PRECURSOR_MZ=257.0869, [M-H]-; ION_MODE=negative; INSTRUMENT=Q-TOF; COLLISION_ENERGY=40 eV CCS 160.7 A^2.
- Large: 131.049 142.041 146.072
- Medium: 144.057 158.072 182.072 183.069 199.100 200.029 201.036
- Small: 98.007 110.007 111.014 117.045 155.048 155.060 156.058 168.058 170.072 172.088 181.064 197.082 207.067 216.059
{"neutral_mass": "258.0939", "precursor_ion": "C13H13N4S-", "fragments": "158.072 C9H8N3-; 146.072 C8H8N3-; 144.057 C8H6N3-; 142.041 C8H4N3-; 131.049 C7H5N3-; 117.045 C7H5N2-", "formula": "C13H14N4S", "rdbe": "9", "groups": "benzene ring; imidazole; thiazole", "smiles": "Cc1ncc(CN(C)c2nc3ccccc3[nH]2)s1"}
